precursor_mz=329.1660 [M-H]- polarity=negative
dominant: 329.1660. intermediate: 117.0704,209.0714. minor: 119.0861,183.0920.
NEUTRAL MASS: 330.1732
FORMULA: C22H22N2O
GROUPS: amide, benzene ring, pyridine
SMILES: c1ccc(C(CC)C(=O)Nc2ccc(Cc3ccncc3)cc2)cc1
INSTRUMENT: Orbitrap ID-X
COLLISION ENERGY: stepped or merged NCE 20/30/60
